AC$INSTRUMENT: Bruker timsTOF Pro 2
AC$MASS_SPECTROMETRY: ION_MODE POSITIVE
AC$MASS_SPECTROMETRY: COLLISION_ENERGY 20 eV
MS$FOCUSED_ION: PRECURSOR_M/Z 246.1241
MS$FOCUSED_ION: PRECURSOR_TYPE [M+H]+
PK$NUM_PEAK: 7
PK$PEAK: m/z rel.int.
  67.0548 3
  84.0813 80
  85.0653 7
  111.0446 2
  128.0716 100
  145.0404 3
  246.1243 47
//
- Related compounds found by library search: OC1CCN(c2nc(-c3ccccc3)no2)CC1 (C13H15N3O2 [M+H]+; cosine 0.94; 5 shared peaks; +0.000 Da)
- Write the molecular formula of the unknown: C13H15N3O2
- Give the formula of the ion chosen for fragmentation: C13H16N3O2+
- Major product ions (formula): 145.0404 C8H5N2O+; 85.0653 C5H9O+; 84.0813 C5H10N+
- Which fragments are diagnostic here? 84.0813 = tetrahydropyridinium (piperidine type)
- What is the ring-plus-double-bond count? 8
- Top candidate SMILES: OC1CCCN(c2nc(-c3ccccc3)no2)C1
- Identify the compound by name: 1-(3-phenyl-1,2,4-oxadiazol-5-yl)piperidin-3-ol
